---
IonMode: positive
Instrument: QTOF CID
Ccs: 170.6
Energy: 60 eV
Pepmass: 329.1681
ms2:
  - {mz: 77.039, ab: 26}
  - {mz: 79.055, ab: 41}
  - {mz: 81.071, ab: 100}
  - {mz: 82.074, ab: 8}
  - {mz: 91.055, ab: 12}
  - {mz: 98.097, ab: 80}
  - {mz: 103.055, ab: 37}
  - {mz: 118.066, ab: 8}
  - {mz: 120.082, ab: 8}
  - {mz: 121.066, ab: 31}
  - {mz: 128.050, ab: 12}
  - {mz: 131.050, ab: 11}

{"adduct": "[M+H]+", "formula": "C16H22F2N2O3", "groups": "alcohol; urea; benzene ring", "smiles": "O=C(NCCc1ccccc1OC(F)F)NC1CCCCC1O"}
